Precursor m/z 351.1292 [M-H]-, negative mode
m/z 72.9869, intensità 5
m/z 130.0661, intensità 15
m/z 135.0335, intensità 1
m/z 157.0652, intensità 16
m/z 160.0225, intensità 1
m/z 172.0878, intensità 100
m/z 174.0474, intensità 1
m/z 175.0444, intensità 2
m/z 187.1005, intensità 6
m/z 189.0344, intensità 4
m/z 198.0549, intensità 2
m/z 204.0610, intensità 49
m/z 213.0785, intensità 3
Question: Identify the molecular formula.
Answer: C19H20N4OS
Question: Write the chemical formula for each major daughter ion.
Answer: 204.0610 C10H10N3S-; 172.0878 C10H10N3-; 130.0661 C9H8N-
Question: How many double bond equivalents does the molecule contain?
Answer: 12
Question: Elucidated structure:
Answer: CCc1ccc(-c2nnc(SC(Cc3ccccc3)C(N)=O)[nH]2)cc1
Question: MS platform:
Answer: Bruker timsTOF Pro 2
Question: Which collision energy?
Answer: 60 eV
Question: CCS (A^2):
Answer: 191.6
